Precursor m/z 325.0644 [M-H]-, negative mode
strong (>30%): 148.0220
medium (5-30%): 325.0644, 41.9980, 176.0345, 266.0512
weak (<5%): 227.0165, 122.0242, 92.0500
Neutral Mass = 326.0725
Formula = C17H14N2O3S
Fragments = 266.0512 C15H10N2OS-; 176.0345 C9H6NO3-; 148.0220 C8H6NS-; 92.0500 C6H6N-; 41.9980 CNO-
Rdbe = 12
Groups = ester, amide, methoxy, benzene ring, thiazole
Name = 4-[[(2-methyl-1,3-benzothiazol-6-yl)-oxomethyl]amino]benzoic acid methyl ester
Smiles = COC(=O)c1ccc(NC(=O)c2ccc3nc(C)sc3c2)cc1
Instrument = Orbitrap ID-X
Collision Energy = 45% (normalized)
